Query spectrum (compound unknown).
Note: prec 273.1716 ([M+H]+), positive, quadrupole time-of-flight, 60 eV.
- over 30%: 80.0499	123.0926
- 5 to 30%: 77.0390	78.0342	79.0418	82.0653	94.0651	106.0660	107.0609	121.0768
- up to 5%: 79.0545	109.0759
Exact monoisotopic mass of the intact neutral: 272.1637
m/z 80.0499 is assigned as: C5H6N+
From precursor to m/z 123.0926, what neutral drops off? C8H10N2O
Neutral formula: C15H20N4O
Total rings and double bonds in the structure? 8
What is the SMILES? Cc1nn(C)c(C)c1CC(=O)NC(C)c1ccncc1
